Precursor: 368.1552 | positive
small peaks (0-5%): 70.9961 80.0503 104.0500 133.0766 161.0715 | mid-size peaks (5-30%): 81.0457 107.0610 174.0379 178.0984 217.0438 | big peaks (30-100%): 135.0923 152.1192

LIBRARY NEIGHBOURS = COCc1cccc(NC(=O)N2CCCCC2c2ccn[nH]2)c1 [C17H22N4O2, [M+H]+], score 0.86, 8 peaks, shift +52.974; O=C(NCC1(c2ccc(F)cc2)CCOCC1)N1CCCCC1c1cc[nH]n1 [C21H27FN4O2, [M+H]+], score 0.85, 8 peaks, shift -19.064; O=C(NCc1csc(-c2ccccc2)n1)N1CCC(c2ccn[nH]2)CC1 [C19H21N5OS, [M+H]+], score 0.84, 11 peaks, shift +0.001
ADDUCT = [M+H]+
CANDIDATE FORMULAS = C15H24ClF2N3O3 (+1.4 ppm), C19H21N5OS (+3.4 ppm), C16H25N5OS2 (-5.8 ppm), C16H19F2N5O3 (+6.3 ppm), C19H18FN5O2 (+9.5 ppm); 75 CHNOPSFCl formulas within 10 ppm
FORMULA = C19H21N5OS
PRECURSOR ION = C19H22N5OS+
GROUPS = urea, benzene ring, piperidine, pyrazole, thiazole
SMILES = O=C(NCc1csc(-c2ccccc2)n1)N1CCCCC1c1cc[nH]n1
INSTRUMENT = Bruker timsTOF Pro 2
COLLISION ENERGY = stepped 20/40/60 eV
CCS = 187.2
